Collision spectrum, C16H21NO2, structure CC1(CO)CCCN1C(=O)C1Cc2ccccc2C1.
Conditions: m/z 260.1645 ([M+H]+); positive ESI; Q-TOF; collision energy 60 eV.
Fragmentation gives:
91.055 : 52 / 98.097 : 4 / 115.055 : 100 / 117.071 : 63
Ion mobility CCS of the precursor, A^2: 163.3
